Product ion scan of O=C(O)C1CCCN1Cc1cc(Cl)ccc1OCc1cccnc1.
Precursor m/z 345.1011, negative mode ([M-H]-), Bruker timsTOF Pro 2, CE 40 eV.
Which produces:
m/e = 92.0503, 96.0453, 106.0302, 108.0475, 114.0558, 126.9947, 140.0034, 141.0126, 151.9896, 153.0091, 154.0055, 156.0220, 208.0528, 230.0365, 345.0975
I(rel) = 9.6, 5.3, 2.2, 2.5, 3.6, 2.3, 100.0, 2.2, 9.2, 2.6, 2.7, 3.5, 14.6, 6.1, 2.7
annotation = C6H6N-, C5H6NO-, C6H4NO-, -, C5H8NO2-, C6H4ClO-, C7H5ClO-, C7H6ClO-, C7H3ClNO-, -, C7H5ClNO-, C7H7ClNO-, C11H11ClNO-, C13H9ClNO-, C18H18ClN2O3-
